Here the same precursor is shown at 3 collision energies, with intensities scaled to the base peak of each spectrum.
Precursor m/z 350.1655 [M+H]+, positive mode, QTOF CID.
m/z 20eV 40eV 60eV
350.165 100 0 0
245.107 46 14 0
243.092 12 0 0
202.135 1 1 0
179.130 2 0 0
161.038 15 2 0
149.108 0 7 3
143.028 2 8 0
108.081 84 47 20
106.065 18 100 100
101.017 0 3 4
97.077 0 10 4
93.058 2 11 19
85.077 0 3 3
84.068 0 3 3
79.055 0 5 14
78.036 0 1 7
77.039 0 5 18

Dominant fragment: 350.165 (C16H24N5O2S+) at low energy, 106.065 (C7H8N+) at high energy.
- Annotate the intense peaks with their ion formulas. 245.107 C9H17N4O2S+, 243.092 C9H15N4O2S+, 108.081 C7H10N+, 106.065 C7H8N+, 97.077 C5H9N2+, 93.058 C6H7N+, 77.039 C6H5+
- Elemental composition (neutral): C16H23N5O2S
- Compound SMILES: N1(S(=O)(=O)c2cn(C)c(C)n2)CCN(Cc2cccnc2C)CC1
